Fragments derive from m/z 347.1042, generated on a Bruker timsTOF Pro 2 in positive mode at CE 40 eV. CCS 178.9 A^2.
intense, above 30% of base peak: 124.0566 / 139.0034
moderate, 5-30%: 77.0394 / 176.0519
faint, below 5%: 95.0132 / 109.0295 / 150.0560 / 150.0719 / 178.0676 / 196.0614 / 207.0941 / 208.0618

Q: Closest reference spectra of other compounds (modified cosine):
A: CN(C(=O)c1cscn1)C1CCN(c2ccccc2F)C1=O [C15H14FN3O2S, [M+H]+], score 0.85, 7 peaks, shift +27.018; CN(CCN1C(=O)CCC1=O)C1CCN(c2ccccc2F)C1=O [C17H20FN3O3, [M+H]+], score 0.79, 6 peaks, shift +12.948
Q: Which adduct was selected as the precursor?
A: [M+H]+
Q: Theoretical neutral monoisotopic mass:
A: 346.0965
Q: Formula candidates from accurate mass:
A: C23H13F3 (0.0 ppm), C17H15FN2O5 (+1.2 ppm), C9H20ClFN6O3S (-6.0 ppm), C25H14O2 (-7.1 ppm); 102 CHNOPSFCl formulas within 10 ppm
Q: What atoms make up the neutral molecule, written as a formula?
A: C17H15FN2O5
Q: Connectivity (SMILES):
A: CN(C(=O)c1ccc(C(=O)O)o1)C1CCN(c2ccccc2F)C1=O
